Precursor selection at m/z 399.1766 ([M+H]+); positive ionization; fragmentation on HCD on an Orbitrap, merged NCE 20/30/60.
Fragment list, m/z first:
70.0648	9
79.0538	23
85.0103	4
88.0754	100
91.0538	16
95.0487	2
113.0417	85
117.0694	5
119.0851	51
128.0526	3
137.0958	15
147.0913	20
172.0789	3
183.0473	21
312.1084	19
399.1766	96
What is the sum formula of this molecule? C19H30N2O3S2
2D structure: Cc1cc(C)c(S(=O)(=O)NCC2(N3CCOCC3)CCSCC2)cc1C
